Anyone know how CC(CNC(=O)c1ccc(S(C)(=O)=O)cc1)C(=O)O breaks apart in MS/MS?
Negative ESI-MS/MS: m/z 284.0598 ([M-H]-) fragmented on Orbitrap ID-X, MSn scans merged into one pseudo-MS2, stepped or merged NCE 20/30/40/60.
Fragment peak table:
strong (>30%): 41.9982 198.0224 284.0591
medium (5-30%): 78.9858
weak (<5%): 63.9623 85.0290 139.9937 155.0171
